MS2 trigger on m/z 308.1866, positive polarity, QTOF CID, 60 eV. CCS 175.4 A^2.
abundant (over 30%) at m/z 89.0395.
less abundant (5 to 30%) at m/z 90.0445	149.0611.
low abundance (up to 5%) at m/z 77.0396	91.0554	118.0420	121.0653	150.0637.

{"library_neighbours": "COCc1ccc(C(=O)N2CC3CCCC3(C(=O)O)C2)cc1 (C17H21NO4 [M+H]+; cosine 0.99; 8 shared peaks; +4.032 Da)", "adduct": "[M+H]+", "formula": "C17H25NO4", "fragments": "149.0611 C9H9O2+, 118.0420 C8H6O+, 91.0554 C7H7+, 89.0395 C7H5+", "diagnostic_ions": "91.0554 = benzyl/tropylium", "groups": "amide; methoxy; benzene ring; morpholine", "smiles": "COCc1ccc(C(=O)N2CC(COC)OC(C)(C)C2)cc1"}
